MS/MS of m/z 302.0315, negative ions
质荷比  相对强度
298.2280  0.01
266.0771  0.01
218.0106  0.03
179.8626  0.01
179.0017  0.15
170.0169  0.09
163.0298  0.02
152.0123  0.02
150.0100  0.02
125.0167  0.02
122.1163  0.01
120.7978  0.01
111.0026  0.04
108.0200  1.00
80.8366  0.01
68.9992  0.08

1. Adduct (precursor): [M-H]-
2. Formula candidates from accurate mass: C15H13NO2S2 (0.0 ppm), C12H9ClF3N3O (+0.5 ppm), C10H17Cl2FNO2P (+9.8 ppm); 54 CHNOPSFCl formulas within 10 ppm
3. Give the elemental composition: C12H9ClF3N3O
4. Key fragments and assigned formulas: 170.0169 C6H2F2N3O-, 108.0200 C4H2N3O-
5. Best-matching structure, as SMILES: O=C(Nc1ccn(CC(F)(F)F)n1)c1ccc(Cl)cc1
6. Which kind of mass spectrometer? Bruker timsTOF Pro 2
7. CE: 60 eV
8. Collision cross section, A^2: 165.2
